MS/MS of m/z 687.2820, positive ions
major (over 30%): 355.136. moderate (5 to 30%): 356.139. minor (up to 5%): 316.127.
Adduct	[2M+Na]+
Formula	C14H19F3N4O2
Smiles	Cn1nc(C(=O)N2CCCC(CC(N)=O)CC2)cc1C(F)(F)F
Instrument	Bruker timsTOF Pro 2
Collision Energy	60 eV
Ccs	244.0
